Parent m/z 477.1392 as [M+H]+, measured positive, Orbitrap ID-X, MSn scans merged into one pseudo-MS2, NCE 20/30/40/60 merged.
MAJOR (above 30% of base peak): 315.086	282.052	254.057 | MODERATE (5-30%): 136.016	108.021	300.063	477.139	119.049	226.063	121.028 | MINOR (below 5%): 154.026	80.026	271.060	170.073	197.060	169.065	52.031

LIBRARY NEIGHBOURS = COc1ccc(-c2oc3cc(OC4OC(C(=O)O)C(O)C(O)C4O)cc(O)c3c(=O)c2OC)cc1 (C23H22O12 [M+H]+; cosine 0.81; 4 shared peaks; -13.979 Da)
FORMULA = C23H24O11
PRECURSOR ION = C23H25O11+
FRAGMENTS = 315.086 C17H15O6+; 282.052 C16H10O5+; 254.057 C15H10O4+
CLASS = Flavonoid glycosides
NP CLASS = Shikimates and Phenylpropanoids > Flavonoids > Flavones
SMILES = O(C)c1cc2oc(-c3ccc(OC4OC(CO)C(O)C(O)C4O)cc3)cc(=O)c2c(O)c1OC
NAME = Cirsimarin
MAIN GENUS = Cirsium
